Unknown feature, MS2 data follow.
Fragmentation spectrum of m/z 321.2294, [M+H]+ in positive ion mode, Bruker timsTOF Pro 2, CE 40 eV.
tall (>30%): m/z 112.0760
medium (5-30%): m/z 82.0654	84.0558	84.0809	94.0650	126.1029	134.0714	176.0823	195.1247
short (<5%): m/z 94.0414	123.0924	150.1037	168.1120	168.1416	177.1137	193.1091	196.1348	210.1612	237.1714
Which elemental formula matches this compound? C17H28N4O2. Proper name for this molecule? 1-(2,2-dimethylpropanoyl)-N-[1-(propan-2-yl)-1H-pyrazol-5-yl]piperidine-4-carboxamide. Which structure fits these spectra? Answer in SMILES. CC(C)n1nccc1NC(=O)C1CCN(C(=O)C(C)(C)C)CC1.
